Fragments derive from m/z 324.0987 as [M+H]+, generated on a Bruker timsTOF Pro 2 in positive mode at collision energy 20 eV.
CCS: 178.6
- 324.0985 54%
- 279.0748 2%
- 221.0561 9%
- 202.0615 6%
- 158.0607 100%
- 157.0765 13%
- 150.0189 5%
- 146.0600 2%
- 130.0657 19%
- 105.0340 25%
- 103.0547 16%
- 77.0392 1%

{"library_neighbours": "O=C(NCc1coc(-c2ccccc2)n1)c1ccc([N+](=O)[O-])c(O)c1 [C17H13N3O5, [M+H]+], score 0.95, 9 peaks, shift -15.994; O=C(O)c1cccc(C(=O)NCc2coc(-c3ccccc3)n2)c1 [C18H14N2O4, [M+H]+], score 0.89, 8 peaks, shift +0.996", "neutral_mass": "323.0906", "candidate_formulas": "C14H14FN3O5 (-1.0 ppm), C17H13N3O4 (+2.5 ppm), C15H18FN3S2 (-3.7 ppm), C12H19FNO6P (-6.1 ppm), C9H20ClF2N3O3S (+10.0 ppm); 64 CHNOPSFCl formulas within 10 ppm", "formula": "C17H13N3O4", "fragments": "202.0615 C10H8N3O2+, 158.0607 C10H8NO+, 157.0765 C10H9N2+, 150.0189 C7H4NO3+, 130.0657 C9H8N+, 105.0340 C7H5O+", "groups": "amide, nitro, benzene ring", "smiles": "O=C(NCc1coc(-c2ccccc2)n1)c1cccc([N+](=O)[O-])c1"}
